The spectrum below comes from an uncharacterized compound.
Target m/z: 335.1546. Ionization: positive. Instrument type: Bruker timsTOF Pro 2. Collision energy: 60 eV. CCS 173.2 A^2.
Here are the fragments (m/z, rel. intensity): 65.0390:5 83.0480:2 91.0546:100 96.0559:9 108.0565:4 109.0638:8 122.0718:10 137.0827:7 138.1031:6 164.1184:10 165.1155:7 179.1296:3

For [M+H]+ the neutral molecule weighs 335.1546 - 1.0073 = 334.1473.
Of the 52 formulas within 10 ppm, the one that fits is C16H22N4O2S (+2.9 ppm, RDBE 8).
Sub-formulas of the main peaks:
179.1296 C9H15N4+, loss of C7H8O2S
164.1184 C9H14N3+, loss of C7H9NO2S
138.1031 C7H12N3+, loss of C9H11NO2S
137.0827 C6H9N4+, loss of C10H14O2S
122.0718 C6H8N3+, loss of C10H15NO2S
108.0565 C5H6N3+, loss of C11H17NO2S
96.0559 C4H6N3+, loss of C12H17NO2S
91.0546 C7H7+, loss of C9H16N4O2S; benzyl/tropylium
Likely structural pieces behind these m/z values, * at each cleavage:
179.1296 *NC(C)c1nnc2n1CCCCC2
164.1184 *C(C)c1nnc2n1CCCCC2
138.1031 *c1nnc2n1CCCCC2
91.0546 *Cc1ccccc1
So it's CC(NS(=O)(=O)Cc1ccccc1)c1nnc2n1CCCCC2, which fits C16H22N4O2S.
